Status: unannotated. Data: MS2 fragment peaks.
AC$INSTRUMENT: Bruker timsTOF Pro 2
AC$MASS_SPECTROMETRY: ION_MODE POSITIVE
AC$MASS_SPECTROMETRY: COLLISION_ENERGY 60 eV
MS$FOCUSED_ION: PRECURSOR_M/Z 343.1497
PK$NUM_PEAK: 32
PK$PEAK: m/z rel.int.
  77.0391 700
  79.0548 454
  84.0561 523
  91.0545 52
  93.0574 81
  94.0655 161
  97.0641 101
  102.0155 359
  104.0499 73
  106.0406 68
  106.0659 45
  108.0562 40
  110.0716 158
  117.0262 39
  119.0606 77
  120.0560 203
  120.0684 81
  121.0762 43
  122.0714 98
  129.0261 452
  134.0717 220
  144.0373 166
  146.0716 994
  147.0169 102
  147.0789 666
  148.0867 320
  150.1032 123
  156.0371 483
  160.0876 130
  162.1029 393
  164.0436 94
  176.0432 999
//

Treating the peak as [M+H]+ leaves a neutral of 343.1497 - 1.0073 = 342.1424 Da.
62 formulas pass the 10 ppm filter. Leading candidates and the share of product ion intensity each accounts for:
C10H19N10O2P -1.7 ppm, 100%
C14H17F3N6O +2.4 ppm, 100%
C17H16F2N6 +5.8 ppm, 99%
The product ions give C14H17F3N6O and C10H19N10O2P the same support; formula: C14H17F3N6O (+2.4 ppm, RDBE 8).
Major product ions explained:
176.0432 C6H5F3N3+, loss of C8H13N3O
162.1029 C9H12N3+, loss of C5H6F3N3O
156.0371 C6H4F2N3+, loss of C8H14FN3O
148.0867 C8H10N3+, loss of C6H8F3N3O
146.0716 C8H8N3+, loss of C6H10F3N3O
129.0261 C5H3F2N2+, loss of C9H15FN4O
84.0561 C3H6N3+, loss of C11H12F3N3O
79.0548 C6H7+, loss of C8H11F3N6O
77.0391 C6H5+, loss of C8H13F3N6O
The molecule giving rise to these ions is Cn1cnnc1C1CC(O)C(CNc2nccc(C(F)(F)F)n2)C1 (C14H17F3N6O).
